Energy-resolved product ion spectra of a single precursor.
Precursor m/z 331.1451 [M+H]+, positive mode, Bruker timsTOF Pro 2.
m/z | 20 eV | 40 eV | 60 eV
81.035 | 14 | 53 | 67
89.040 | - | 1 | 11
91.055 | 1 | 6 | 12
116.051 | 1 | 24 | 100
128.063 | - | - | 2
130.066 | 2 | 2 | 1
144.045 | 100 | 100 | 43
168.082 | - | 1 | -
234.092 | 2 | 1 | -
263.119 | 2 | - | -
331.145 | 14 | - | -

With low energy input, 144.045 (C9H6NO+) is the prominent product ion; with high energy input, 116.051 (C8H6N+) is.
Major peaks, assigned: 144.045 C9H6NO+, 116.051 C8H6N+, 91.055 C7H7+, 89.040 C7H5+, 81.035 C5H5O+
Which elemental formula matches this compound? C21H18N2O2
Top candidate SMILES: c1ccccc1CN(Cc1ccco1)C(=O)c1ccc2cc[nH]c2c1
